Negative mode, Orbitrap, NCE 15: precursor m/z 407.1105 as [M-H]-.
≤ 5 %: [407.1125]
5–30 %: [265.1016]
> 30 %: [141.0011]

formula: C19H24N2O4S2
smiles: CC(C)CS(=O)(=O)Nc1ccc2c(c1)CCCN2S(=O)(=O)c1ccccc1
